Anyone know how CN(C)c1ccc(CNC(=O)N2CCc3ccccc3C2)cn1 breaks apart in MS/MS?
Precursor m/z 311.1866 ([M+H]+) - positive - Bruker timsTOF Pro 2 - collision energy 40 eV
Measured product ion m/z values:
tall (over 30%) | 178.099 [C9H12N3O+]
medium (5 to 30%) | 163.075 [C8H9N3O+],135.092 [C8H11N2+],121.077 [C7H9N2+]
short (up to 5%) | 176.083 [C9H10N3O+],135.056 [C7H7N2O+]
Collision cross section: 180.6
